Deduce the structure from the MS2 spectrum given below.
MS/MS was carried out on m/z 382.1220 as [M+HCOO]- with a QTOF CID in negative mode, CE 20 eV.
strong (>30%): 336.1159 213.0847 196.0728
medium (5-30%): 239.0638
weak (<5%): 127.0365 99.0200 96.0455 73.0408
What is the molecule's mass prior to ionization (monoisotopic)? 337.1238. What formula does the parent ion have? C17H18F2N3O5-. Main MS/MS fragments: 336.1159 C16H16F2N3O3-, 239.0638 C11H9F2N2O2-, 213.0847 C10H11F2N2O-, 196.0728 C8H10N3O3-, 127.0365 C7H5F2-, 73.0408 C2H5N2O-. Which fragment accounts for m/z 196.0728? C8H10N3O3-. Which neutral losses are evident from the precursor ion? CH2O2 (formic acid from the adduct) to 336.1159. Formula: C16H17F2N3O3. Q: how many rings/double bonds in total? 9. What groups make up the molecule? amide, urea, benzene ring, furan, aryl fluoride. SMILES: O=C(CNC(=O)NCc1ccco1)NCCc1cc(F)cc(F)c1. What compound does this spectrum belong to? N-[2-(3,5-difluorophenyl)ethyl]-2-({[(furan-2-yl)methyl]carbamoyl}amino)acetamide.
